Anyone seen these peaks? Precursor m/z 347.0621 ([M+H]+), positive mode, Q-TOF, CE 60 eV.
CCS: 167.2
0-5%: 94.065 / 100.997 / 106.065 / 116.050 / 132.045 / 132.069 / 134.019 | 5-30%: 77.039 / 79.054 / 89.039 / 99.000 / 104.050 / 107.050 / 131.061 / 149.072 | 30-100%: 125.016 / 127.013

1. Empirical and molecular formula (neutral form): C17H15ClN2O2S
2. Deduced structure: Cc1ccccc1-c1noc(CS(=O)Cc2cccc(Cl)c2)n1
